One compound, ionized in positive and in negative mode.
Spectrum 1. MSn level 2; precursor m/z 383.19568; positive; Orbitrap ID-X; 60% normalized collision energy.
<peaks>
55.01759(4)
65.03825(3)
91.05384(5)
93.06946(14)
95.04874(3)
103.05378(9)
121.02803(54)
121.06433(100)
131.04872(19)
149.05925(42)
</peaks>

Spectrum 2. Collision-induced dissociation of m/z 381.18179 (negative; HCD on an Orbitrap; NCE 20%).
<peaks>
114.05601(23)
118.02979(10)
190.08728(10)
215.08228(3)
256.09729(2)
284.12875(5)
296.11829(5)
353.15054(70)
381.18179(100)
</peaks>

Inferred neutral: 382.1884 from 383.19568 as [M+H]+, 382.1891 from 381.18179 as [M-H]-
formula: C22H26N2O4
fragments: from the [M-H]- precursor, 353.15054 C20H21N2O4-, 215.08228 C12H11N2O2-, 190.08728 C11H12NO2-, 118.02979 C7H4NO-
smiles: CCOc1ccccc1C(=O)N1CCCC1C(=O)NCCc1ccc(O)cc1
